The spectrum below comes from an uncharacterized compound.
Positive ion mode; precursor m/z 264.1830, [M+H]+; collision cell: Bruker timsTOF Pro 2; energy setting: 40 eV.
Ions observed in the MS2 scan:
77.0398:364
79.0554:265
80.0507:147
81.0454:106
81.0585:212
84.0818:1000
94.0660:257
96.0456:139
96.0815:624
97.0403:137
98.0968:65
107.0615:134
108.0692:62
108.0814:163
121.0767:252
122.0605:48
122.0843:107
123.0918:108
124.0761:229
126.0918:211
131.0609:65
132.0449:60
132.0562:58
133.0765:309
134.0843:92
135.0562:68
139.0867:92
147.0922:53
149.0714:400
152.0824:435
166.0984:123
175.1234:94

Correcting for [M+H]+, the parent compound comes out at 264.1830 - 1.0073 = 263.1757 Da.
Considering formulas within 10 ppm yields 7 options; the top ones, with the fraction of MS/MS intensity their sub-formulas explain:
C10H22FN5O2 -0.1 ppm, 52%
C11H26N3O2P -2.1 ppm, 37%
C13H21N5O +4.2 ppm, 100%
C13H29NS2 +6.0 ppm, 16%
C10H25N5OS -8.6 ppm, 33%
The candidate C13H21N5O wins on explained fragment intensity; error +4.2 ppm, RDBE 6.
Breaking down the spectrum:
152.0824 C7H10N3O+, loss of C6H12N2
96.0815 C6H10N+, loss of C7H12N4O
84.0818 C5H10N+, loss of C8H12N4O
79.0554 C6H7+, loss of C7H15N5O
77.0398 C6H5+, loss of C7H17N5O
Substructures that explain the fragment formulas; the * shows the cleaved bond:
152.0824 *C(=O)c1nnn(CC)c1CC
Identified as CCc1c(C(=O)N2CC3CCC3(N)C2)nnn1CC (molecular formula C13H21N5O).
